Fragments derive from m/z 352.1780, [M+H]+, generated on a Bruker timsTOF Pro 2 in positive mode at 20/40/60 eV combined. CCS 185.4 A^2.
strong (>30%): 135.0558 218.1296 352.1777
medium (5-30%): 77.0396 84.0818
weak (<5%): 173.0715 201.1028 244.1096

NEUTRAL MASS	351.1695
PRECURSOR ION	C19H22N5O2+
FRAGMENTS	218.1296 C12H16N3O+, 201.1028 C12H13N2O+, 135.0558 C7H7N2O+, 84.0818 C5H10N+, 77.0396 C6H5+
DIAGNOSTIC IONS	84.0818 = tetrahydropyridinium (piperidine type); 77.0396 = phenyl
FORMULA	C19H21N5O2
RDBE	12
GROUPS	amide, benzene ring, piperidine, imidazole, pyrazole
SMILES	O=C(c1n[nH]c2c1CCC2)N1CCC(n2c(=O)[nH]c3ccccc32)CC1
